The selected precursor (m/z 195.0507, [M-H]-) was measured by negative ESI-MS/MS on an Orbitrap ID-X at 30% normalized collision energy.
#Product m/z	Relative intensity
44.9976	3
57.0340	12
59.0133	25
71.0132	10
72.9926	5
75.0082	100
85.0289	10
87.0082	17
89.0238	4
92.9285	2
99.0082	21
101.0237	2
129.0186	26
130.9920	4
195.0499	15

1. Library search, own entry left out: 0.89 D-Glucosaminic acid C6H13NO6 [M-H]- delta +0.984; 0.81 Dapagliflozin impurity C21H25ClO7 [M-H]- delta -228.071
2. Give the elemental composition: C6H12O7
3. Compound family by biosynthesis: Carbohydrates > Saccharides
4. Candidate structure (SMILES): O=C(O)C(O)C(O)C(O)C(O)CO
5. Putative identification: gluconic acid
